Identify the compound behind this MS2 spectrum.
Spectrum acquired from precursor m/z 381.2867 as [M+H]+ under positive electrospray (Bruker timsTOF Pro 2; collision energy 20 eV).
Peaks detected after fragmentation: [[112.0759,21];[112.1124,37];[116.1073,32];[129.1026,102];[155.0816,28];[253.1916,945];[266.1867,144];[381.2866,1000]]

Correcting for [M+H]+, the parent compound comes out at 381.2867 - 1.0073 = 380.2794 Da.
The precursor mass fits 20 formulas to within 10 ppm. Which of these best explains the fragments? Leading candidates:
C13H36N10OS 0.0 ppm, 98%
C20H36N4O3 +1.8 ppm, 100%
C15H37ClN8O +4.0 ppm, 98%
C13H33FN10O2 +5.9 ppm, 98%
C16H32N10O +8.9 ppm, 98%
The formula C20H36N4O3 best accounts for the observed fragments, at +1.8 ppm and RDBE 5.
Sub-formulas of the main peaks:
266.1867 C14H24N3O2+, loss of C6H13NO
253.1916 C14H25N2O2+, loss of C6H12N2O
129.1026 C6H13N2O+, loss of C14H24N2O2
116.1073 C6H14NO+, loss of C14H23N3O2
112.1124 C7H14N+, loss of C13H23N3O3
Fragment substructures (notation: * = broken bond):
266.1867 *C1(CNC(=O)NCCNC(=O)C2CC2)CCCCC1
253.1916 *C(=O)NCC1(N2CCOC(C)(C)C2)CCCCC1
129.1026 *NCCNC(=O)C1CC1
116.1073 *N1CCOC(C)(C)C1
Output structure CC1(C)CN(C2(CNC(=O)NCCNC(=O)C3CC3)CCCCC2)CCO1, formula C20H36N4O3.
